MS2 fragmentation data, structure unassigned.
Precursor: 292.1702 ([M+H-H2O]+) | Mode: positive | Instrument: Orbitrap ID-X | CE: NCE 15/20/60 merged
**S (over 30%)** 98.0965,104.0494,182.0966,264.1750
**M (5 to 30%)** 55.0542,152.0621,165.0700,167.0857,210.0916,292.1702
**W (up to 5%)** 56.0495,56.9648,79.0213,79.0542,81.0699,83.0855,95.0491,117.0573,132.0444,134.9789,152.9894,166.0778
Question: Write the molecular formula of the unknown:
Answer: C20H23NO2
Question: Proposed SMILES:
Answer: O=C(NC1CCCCC1)C(O)(c1ccccc1)c1ccccc1
Question: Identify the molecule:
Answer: Benzenamine, N-cyclohexyl-alpha-hydroxy-alpha-phenyl-
